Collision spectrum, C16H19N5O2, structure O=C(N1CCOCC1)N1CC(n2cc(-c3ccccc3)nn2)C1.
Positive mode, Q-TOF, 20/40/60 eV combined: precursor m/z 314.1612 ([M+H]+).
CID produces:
70.029   272 <C3H4NO+> | 86.060   118 <C4H8NO+> | 113.072   32 <C5H9N2O+> | 114.055   999 <C5H8NO2+> | 127.087   214 <C6H11N2O+> | 169.098   492 <C8H13N2O2+> | 227.093   50 <C12H11N4O+> | 314.161   183 <C16H20N5O2+>
